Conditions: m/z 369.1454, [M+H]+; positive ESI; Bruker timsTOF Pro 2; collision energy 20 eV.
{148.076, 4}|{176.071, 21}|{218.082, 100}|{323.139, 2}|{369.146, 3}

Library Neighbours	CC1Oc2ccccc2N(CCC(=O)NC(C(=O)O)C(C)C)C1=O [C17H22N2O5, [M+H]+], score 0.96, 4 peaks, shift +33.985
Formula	C20H20N2O5
Fragments	218.082 C12H12NO3+, 176.071 C10H10NO2+, 148.076 C9H10NO+
Groups	carboxylic acid, amide, lactam, benzene ring
Smiles	CC1Oc2ccccc2N(CCC(=O)NC(C(=O)O)c2ccccc2)C1=O
